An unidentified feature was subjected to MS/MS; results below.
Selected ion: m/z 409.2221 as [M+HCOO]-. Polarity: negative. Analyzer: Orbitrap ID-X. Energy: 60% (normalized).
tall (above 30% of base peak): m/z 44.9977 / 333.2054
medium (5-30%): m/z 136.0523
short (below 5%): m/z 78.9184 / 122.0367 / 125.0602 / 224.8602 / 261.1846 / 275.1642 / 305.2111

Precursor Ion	C22H33O7-
Fragments	333.2054 C20H29O4-; 261.1846 C17H25O2-; 136.0523 C8H8O2-
Formula	C21H32O5
Rdbe	6
Class	Steroids and steroid derivatives / Hydroxysteroids
Smiles	C(=O)(CO)C1(O)CCC2C3CCC4CC(O)CCC4(C)C3C(=O)CC21C
Name	Tetrahydrocortisone
